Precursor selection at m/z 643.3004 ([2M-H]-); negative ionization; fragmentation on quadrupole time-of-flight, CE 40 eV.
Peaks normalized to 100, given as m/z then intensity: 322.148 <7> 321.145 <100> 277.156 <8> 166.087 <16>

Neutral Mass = 322.1529
Precursor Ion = C32H43N4O10-
Fragments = 321.145 C16H21N2O5-; 277.156 C15H21N2O3-; 166.087 C9H12NO2-
Formula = C16H22N2O5
Rdbe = 7
Groups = carboxylic acid, amide, piperidine
Smiles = Cc1cc(C2(C(=O)N3CCCC(C(=O)O)C3)CCOCC2)on1
